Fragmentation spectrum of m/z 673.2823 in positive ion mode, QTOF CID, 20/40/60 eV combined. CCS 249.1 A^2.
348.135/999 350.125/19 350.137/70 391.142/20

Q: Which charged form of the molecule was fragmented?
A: [2M+Na]+
Q: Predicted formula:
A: C15H23N3O3S
Q: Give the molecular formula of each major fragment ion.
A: 348.135 C15H23N3NaO3S+
